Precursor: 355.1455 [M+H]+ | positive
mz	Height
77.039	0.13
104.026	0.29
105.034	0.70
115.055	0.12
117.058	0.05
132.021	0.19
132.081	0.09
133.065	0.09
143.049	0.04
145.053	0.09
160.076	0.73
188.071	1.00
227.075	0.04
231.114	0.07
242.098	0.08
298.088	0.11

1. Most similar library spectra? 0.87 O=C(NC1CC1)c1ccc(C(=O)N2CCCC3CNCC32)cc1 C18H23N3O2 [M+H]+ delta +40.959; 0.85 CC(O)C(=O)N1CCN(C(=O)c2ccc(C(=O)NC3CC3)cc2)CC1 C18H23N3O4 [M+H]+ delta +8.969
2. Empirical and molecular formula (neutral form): C20H19FN2O3
3. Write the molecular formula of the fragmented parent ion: C20H20FN2O3+
4. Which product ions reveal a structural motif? 105.034 = benzoyl
5. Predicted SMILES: O=C(NC1CC1)c1ccc(C(=O)N2CCOc3ccc(F)cc3C2)cc1
6. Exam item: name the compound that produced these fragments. N-cyclopropyl-4-(7-fluoro-2,3,4,5-tetrahydro-1,4-benzoxazepine-4-carbonyl)benzamide
7. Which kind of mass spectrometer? Bruker timsTOF Pro 2
8. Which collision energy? 40 eV
9. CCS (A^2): 189.1
